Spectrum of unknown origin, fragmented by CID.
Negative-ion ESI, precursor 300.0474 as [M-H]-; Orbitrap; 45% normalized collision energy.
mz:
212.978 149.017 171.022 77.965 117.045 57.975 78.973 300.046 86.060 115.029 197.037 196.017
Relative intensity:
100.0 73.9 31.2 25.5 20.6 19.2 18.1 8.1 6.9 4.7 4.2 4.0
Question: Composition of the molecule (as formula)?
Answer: C11H15N3O3S2
Question: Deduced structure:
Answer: NS(=O)(=O)c1ccc(NC(=S)N2CCOCC2)cc1
